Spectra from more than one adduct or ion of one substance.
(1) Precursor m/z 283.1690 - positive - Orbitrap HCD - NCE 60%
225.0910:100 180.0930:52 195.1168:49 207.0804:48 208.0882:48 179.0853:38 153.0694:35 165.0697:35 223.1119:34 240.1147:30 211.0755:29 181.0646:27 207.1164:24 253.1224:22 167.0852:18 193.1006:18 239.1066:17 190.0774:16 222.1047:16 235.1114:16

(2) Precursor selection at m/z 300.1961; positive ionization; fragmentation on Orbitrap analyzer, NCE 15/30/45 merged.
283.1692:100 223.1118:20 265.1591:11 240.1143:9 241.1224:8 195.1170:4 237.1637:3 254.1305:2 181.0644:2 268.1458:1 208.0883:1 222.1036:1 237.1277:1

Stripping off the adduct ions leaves 282.1617 from 283.1690 as [M+H]+; 282.1623 from 300.1961 as [M+NH4]+.
{"formula": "C19H22O2", "fragments": "from the [M+NH4]+ precursor, 283.1692 C19H23O2+, 265.1591 C19H21O+, 241.1224 C16H17O2+, 240.1143 C16H16O2+, 223.1118 C16H15O+", "name": "Miltirone", "smiles": "CC(C)C1=Cc2ccc3c(c2C(=O)C1=O)CCCC3(C)C"}
